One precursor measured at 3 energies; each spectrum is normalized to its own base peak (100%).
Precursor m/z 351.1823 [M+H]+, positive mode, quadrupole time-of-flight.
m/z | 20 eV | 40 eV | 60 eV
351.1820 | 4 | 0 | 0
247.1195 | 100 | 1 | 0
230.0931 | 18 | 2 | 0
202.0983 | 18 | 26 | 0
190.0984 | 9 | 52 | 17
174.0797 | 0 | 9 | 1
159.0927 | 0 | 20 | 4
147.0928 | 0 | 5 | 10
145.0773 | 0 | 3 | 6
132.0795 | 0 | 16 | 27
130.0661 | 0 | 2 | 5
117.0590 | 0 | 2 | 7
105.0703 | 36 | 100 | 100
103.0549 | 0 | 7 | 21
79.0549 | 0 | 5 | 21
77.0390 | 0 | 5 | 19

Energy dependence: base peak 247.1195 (C12H15N4O2+) at low CE -> 105.0703 (C8H9+) at high CE.
Question: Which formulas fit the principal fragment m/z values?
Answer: 247.1195 C12H15N4O2+; 230.0931 C12H12N3O2+; 202.0983 C11H12N3O+; 190.0984 C10H12N3O+; 105.0703 C8H9+; 103.0549 C8H7+; 79.0549 C6H7+; 77.0390 C6H5+
Question: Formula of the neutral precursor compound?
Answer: C20H22N4O2
Question: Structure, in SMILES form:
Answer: Cc1ccc(C)c(-n2cnc(=O)n2CC(=O)NC(C)c2ccccc2)c1
